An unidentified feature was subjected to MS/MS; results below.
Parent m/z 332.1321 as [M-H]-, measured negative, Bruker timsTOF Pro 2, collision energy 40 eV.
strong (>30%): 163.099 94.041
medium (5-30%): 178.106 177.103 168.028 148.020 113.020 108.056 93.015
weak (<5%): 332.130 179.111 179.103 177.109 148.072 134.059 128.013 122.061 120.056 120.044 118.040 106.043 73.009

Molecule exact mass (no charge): 333.1401. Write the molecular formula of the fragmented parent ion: C16H16F2N5O-. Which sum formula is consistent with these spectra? C16H17F2N5O. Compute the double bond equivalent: 10. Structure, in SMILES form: O=C(NCc1cc(F)ccc1F)N1CCN(c2cccnn2)CC1.
